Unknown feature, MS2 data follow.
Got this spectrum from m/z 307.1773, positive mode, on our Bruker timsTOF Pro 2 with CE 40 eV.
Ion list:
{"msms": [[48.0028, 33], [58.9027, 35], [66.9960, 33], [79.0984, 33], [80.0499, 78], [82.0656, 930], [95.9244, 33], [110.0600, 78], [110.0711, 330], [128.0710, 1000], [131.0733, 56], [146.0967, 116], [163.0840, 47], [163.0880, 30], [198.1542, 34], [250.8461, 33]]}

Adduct [M+H]+ -> M = 307.1773 - 1.0073 = 306.1700 Da
Searched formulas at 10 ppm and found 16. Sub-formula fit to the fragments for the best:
C12H23FN4O4 -1.0 ppm, 89%
C15H22N4O3 +2.7 ppm, 92%
C9H23N8O2P +6.1 ppm, 90%
C10H20F2N8O -9.1 ppm, 88%
The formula C15H22N4O3 best accounts for the observed fragments, at +2.7 ppm and RDBE 7.
Assign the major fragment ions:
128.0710 C6H10NO2+, loss of C9H13N3O
110.0711 C5H8N3+, loss of C10H15NO3
110.0600 C6H8NO+, loss of C9H15N3O2
82.0656 C5H8N+, loss of C10H15N3O3
80.0499 C5H6N+, loss of C10H17N3O3
Substructures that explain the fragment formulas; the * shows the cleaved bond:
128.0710 *NC1CC(C(=O)O)CC1*
110.0711 *n1cc(C2CC2)nn1
110.0600 *CC(*)NC(=O)C(C)C
The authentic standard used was (3S,4R)-3-(4-cyclopropyl-1H-1,2,3-triazol-1-yl)-4-(2-methylpropanamido)cyclopentane-1-carboxylic acid, C15H22N4O3, SMILES CC(C)C(=O)NC1CC(C(=O)O)CC1n1cc(C2CC2)nn1.
